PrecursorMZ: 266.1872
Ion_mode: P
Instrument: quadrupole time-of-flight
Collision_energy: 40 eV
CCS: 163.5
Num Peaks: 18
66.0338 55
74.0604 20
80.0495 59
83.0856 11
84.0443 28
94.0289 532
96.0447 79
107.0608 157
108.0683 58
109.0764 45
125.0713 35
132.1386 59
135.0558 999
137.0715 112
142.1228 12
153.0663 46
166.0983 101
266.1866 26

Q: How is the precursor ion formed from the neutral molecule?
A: [M+H]+
Q: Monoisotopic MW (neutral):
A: 265.1790
Q: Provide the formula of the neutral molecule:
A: C14H23N3O2
Q: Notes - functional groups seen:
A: amide; alcohol; pyrimidine
Q: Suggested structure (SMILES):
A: Cc1ncc(C(=O)N(C)C(CO)C(C)(C)C)c(C)n1
